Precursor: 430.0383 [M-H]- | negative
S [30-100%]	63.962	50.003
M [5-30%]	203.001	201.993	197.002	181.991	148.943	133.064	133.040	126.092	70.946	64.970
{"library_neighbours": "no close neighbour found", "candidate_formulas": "C25H10N3O3P (-0.9 ppm), C10H8F6N9O2P (+3.0 ppm), C17H19Cl2N3O4S (-4.1 ppm), C11H18Cl2F3N3O7 (-4.2 ppm), C24H9N5O2S (-4.9 ppm); 145 CHNOPSFCl formulas within 5 ppm", "formula": "C17H19Cl2N3O4S", "groups": "alcohol, sulfonamide, benzene ring, aryl chloride", "smiles": "O=c1c(Cl)c(Cl)cnn1-c1ccc(S(=O)(=O)NC2CCC(CO)CC2)cc1", "instrument": "Orbitrap ID-X", "collision_energy": "NCE 60%"}
